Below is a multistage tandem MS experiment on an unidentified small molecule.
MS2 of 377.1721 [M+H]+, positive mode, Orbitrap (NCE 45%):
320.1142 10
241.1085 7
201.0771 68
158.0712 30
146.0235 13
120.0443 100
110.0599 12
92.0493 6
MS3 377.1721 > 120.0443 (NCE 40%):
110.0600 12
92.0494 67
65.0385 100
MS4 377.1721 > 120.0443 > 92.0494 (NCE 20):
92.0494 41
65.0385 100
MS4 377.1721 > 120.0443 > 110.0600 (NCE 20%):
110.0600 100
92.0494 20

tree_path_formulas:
C20H21N6O2+ -(C13H15N5O)-> C7H6NO+ -(CO)-> C6H6N+
Question: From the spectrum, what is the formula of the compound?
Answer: C20H20N6O2
Question: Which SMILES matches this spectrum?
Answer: O=C(NCc1cccnc1-n1ccnc1)Nc1cccc(C(=O)NC2CC2)c1
